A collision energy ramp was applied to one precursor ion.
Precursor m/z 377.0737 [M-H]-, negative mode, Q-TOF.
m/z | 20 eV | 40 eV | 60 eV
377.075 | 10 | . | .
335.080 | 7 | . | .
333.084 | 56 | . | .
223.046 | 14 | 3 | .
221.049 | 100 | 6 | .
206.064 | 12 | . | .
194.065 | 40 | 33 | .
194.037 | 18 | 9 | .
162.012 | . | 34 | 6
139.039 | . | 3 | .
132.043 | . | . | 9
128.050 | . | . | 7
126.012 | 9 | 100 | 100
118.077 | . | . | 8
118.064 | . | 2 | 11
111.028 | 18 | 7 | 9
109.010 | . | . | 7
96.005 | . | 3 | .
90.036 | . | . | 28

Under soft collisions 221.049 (C11H10ClN2O-) leads; under hard collisions 126.012 (C6H5ClN-) leads.
{"fragments": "333.084 C17H18ClN2OS-, 221.049 C11H10ClN2O-, 206.064 C11H12NOS-, 194.065 C10H12NOS-, 194.037 C10H9ClNO-, 162.012 C9H5ClN-, 126.012 C6H5ClN-, 111.028 C6H7S-", "formula": "C18H19ClN2O3S", "smiles": "c1cccc(N2CCC(N(C)Cc3cc(C(=O)O)sc3C)C2=O)c1Cl"}
